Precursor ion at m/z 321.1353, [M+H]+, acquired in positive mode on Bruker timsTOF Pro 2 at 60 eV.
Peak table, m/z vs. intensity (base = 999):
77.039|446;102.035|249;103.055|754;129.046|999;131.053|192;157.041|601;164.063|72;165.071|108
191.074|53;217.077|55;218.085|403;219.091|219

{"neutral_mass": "320.1273", "precursor_ion": "C18H17N4O2+", "fragments": "157.041 C9H5N2O+, 129.046 C8H5N2+, 103.055 C8H7+, 102.035 C7H4N+, 77.039 C6H5+", "diagnostic_ions": "77.039 = phenyl", "formula": "C18H16N4O2", "rdbe": "13", "groups": "amide, benzene ring", "smiles": "NC(=O)c1cccc(CCNC(=O)c2ccc3nccnc3c2)c1"}
